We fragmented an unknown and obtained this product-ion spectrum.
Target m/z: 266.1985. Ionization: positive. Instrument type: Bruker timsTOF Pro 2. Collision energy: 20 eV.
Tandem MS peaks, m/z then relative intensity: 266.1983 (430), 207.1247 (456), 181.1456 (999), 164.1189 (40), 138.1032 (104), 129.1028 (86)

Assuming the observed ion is [M+H]+, M is 266.1985 - 1.0073 = 265.1912 Da.
Considering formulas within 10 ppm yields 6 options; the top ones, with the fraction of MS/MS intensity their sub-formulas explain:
C10H24FN5O2 -0.7 ppm, 100%
C11H28N3O2P -2.6 ppm, 91%
C12H28ClN3O -3.3 ppm, 27%
C13H23N5O +3.6 ppm, 100%
C12H27NO5 +8.7 ppm, 27%
Equal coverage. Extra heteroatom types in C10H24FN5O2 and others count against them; C13H23N5O stands (+3.6 ppm, RDBE 5).
Product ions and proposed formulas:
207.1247 C10H15N4O+, loss of C3H9N
181.1456 C9H17N4+, loss of C4H7NO
164.1189 C9H14N3+, loss of C4H10N2O
138.1032 C7H12N3+, loss of C6H12N2O
129.1028 C6H13N2O+, loss of C7H11N3
Assigned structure CC(C)NC(=O)NCCNc1ccnc(C(C)C)n1; molecular formula C13H23N5O.
